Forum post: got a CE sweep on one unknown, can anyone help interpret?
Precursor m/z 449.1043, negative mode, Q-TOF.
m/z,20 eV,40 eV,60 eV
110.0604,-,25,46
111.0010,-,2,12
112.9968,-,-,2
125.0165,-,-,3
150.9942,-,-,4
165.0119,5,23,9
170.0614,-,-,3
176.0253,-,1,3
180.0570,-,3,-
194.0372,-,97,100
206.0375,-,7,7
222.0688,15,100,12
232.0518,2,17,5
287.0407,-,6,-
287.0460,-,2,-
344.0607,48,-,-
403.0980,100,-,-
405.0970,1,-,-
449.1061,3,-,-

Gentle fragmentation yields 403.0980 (C21H21Cl2N2O2-) as the main ion, while stronger fragmentation makes 194.0372 (C10H9ClNO-) the main ion.
ADDUCT	[M+HCOO]-
FRAGMENTS	403.0980 C21H21Cl2N2O2-, 344.0607 C19H16Cl2NO-, 222.0688 C12H13ClNO-, 194.0372 C10H9ClNO-, 165.0119 C9H6ClO-, 111.0010 C6H4Cl-, 110.0604 C6H8NO-
FORMULA	C21H22Cl2N2O2
SMILES	CC(=O)NC(CC(=O)N1CCCC1c1ccc(Cl)cc1)c1ccc(Cl)cc1
NAME	N-[1-(4-chlorophenyl)-3-[2-(4-chlorophenyl)pyrrolidin-1-yl]-3-oxopropyl]acetamide
